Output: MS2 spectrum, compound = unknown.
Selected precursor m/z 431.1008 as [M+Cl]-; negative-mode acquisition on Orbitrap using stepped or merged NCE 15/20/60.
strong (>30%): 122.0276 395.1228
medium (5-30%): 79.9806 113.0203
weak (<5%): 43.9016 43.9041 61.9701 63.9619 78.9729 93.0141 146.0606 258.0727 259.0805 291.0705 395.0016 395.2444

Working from [M+Cl]-: M = 431.1008 - 34.9694 = 396.1314 Da.
We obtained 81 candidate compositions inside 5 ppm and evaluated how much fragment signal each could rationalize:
C13H23F2N6O2PS +1.3 ppm, 97%
C19H22F2N2O3S -1.3 ppm, 97%
C22H21FN2O2S +1.6 ppm, 97%
Both C19H22F2N2O3S and C22H21FN2O2S account for the product ions equally. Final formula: C19H22F2N2O3S (-1.3 ppm, RDBE 9).
Taking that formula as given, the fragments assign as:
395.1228 C19H21F2N2O3S-, loss of hydrogen chloride (ClH)
122.0276 C3H8NO2S-, loss of C16H14ClF2NO
113.0203 C6H3F2-, loss of C13H19ClN2O3S
79.9806 H2NO2S-, loss of C19H20ClF2NO
Pieces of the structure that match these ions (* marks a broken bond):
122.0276 *NS(=O)(=O)C(C)C
113.0203 *c1cc(F)cc(F)c1
79.9806 *NS(*)(=O)=O
What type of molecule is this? Anilides
It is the C19H22F2N2O3S compound drawn as CC(CNS(=O)(=O)C(C)C)c1ccc(NC(=O)c2cc(F)cc(F)c2)cc1.
